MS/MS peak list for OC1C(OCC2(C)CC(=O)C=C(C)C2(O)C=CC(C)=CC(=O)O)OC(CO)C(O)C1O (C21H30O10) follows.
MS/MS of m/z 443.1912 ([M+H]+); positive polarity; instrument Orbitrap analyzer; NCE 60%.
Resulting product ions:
69.034:11[C4H5O+] 119.086:12[C9H11+] 131.086:8[C10H11+] 135.081:100[C9H11O+] 153.018:97 156.094:11[C12H12+] 159.081:12[C11H11O+] 159.117:20[C12H15+] 172.089:18[C12H12O+] 173.097:27[C12H13O+] 187.112:44[C13H15O+] 215.107:9[C14H15O2+]
